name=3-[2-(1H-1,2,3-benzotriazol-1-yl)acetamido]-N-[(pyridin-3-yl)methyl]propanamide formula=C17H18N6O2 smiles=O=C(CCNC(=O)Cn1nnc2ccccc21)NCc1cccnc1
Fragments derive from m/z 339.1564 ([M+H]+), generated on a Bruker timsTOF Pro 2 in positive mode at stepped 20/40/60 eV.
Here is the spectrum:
m=92.050 h=89 = C6H6N+, m=122.061 h=23, m=149.072 h=46 = C8H9N2O+, m=163.087 h=25 = C9H11N2O+, m=190.098 h=100 = C10H12N3O+, m=203.082 h=20 = C11H11N2O2+, m=311.151 h=40, m=339.157 h=87 = C17H19N6O2+
